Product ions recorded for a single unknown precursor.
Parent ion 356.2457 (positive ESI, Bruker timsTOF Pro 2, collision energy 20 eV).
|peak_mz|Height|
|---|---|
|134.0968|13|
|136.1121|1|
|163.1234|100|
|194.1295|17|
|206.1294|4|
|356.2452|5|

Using [M+H]+, the arithmetic 356.2457 - 1.0073 gives 355.2384 Da for M.
Considering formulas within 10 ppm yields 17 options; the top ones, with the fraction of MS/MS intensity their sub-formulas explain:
C17H30FN5O2 +0.2 ppm, 100%
C18H34N3O2P -1.2 ppm, 100%
C20H29N5O +3.4 ppm, 100%
C17H33N5OS -6.1 ppm, 100%
Parsimony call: C20H29N5O (+3.4 ppm, RDBE 9) beats C17H30FN5O2, which covers the fragments equally but needs more heteroatom kinds.
Peak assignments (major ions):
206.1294 C11H16N3O+, loss of C9H14N2
194.1295 C10H16N3O+, loss of C10H14N2
163.1234 C10H15N2+, loss of C10H15N3O
134.0968 C9H12N+, loss of C11H18N4O
Conclusion: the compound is C(NC(CCC)c1cccnc1)C1CCC(=O)N(C)C1c1cnn(C)c1, formula C20H29N5O.
